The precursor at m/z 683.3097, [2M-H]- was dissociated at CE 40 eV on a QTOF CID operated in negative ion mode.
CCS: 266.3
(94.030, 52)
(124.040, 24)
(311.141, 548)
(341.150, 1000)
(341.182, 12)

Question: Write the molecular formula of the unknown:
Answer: C19H22N2O4
Question: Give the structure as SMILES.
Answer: COc1cc(=O)[nH]cc1C(=O)N1CCCC(CO)(c2ccccc2)C1
